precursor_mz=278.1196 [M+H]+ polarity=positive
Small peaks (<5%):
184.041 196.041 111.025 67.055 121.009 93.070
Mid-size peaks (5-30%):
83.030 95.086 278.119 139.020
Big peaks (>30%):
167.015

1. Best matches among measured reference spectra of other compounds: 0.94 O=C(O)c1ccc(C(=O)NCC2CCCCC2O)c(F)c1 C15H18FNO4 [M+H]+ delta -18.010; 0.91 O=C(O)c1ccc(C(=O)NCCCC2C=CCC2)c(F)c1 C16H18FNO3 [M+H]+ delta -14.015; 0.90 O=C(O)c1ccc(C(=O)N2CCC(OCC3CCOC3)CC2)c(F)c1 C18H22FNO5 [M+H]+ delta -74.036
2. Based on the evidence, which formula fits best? C15H16FNO3
3. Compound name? 4-[({[1,1'-bi(cyclopropane)]-1-yl}methyl)carbamoyl]-3-fluorobenzoic acid
4. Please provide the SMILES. O=C(O)c1ccc(C(=O)NCC2(C3CC3)CC2)c(F)c1
5. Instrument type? Bruker timsTOF Pro 2
6. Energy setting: stepped 20/40/60 eV
7. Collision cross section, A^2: 163.4
